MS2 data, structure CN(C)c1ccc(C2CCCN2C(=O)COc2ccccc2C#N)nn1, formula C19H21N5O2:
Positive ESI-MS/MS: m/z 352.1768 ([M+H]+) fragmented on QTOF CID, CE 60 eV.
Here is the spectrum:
over 30% at m/z 91.055 [C7H7+],106.065 [C7H8N+],118.053 [C7H6N2+],119.062 [C7H7N2+],131.061 [C8H7N2+],132.068 [C8H8N2+],132.081 [C9H10N+],133.078 [C8H9N2+],146.072 [C8H8N3+],160.087 [C9H10N3+],161.095,174.103 [C10H12N3+],176.119 [C10H14N3+].
5 to 30% at m/z 77.039 [C6H5+],118.066 [C8H8N+],137.095.
